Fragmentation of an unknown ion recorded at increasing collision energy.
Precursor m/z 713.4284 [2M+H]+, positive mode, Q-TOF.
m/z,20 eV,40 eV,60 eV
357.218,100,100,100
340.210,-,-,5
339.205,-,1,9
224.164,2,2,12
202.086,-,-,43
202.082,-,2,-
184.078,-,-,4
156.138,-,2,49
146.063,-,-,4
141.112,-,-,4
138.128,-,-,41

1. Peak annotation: 357.218 C21H29N2O3+, 224.164 C13H22NO2+, 202.086 C12H12NO2+, 156.138 C9H18NO+, 138.128 C9H16N+
2. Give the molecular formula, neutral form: C21H28N2O3
3. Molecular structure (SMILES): CC1(C)CN(C(=O)CCCc2ccc3c(c2)CC(=O)N3)C2CCCC2O1
